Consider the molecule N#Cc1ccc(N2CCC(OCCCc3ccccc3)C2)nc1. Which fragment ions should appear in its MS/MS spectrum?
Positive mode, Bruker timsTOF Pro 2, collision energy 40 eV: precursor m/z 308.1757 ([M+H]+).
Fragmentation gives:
strong (>30%): 172.0876 [C10H10N3+] 103.0295 [C6H3N2+]
medium (5-30%): 91.0546 [C7H7+] 157.0642 [C11H9O+] 130.0406 [C7H4N3+] 144.0563 [C8H6N3+] 170.0719 [C10H8N3+] 155.0610 [C10H7N2+]
